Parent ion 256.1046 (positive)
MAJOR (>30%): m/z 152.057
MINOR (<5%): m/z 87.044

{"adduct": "[M+H]+", "candidate_formulas": "C9H19ClFN3S (+0.4 ppm), C9H13N5O4 (+2.2 ppm), C12H12F3N3 (-4.0 ppm), C9H21NO3S2 (+4.1 ppm), C7H18N3O5P (-4.2 ppm); 8 CHNOPSFCl formulas within 5 ppm", "formula": "C9H13N5O4", "diagnostic_ions": "152.057 = protonated guanine", "class": "Organoheterocyclic compounds > Imidazopyrimidines > Purines and purine derivatives", "np_class": "Alkaloids; Pseudoalkaloids; pteridine alkaloids", "name": "Ganciclovir", "smiles": "Nc1nc(=O)c2ncn(COC(CO)CO)c2[nH]1", "reported_from": "Homo sapiens, Acremonium persicinum", "instrument": "Orbitrap ID-X", "collision_energy": "NCE 20%"}
